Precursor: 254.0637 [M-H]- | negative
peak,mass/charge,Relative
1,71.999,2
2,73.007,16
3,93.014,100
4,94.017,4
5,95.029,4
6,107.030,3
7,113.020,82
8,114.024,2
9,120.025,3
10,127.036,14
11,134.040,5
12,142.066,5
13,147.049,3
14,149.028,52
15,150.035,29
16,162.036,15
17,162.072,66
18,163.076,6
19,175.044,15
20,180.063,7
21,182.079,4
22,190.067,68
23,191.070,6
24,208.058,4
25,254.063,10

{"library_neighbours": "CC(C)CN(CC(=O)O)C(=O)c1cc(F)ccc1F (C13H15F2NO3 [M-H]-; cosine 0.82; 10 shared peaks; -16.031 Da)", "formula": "C12H11F2NO3", "smiles": "c1c(F)ccc(F)c1C(=O)N(CC(=O)O)C1CC1", "instrument": "Bruker timsTOF Pro 2", "collision_energy": "stepped 20/40/60 eV", "ccs": "154.2"}
